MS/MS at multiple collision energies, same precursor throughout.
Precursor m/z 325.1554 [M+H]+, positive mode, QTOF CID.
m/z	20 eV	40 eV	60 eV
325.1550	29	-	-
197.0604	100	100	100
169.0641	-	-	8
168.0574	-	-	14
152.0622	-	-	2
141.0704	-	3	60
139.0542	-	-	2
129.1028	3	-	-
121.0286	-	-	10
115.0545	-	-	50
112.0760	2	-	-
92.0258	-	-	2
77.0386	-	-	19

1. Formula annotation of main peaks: 197.0604 C13H9O2+, 168.0574 C12H8O+, 141.0704 C11H9+, 77.0386 C6H5+
2. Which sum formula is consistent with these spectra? C19H20N2O3
3. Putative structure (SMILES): NC(=O)CC1CCN(C(=O)c2ccccc2Oc2ccccc2)C1
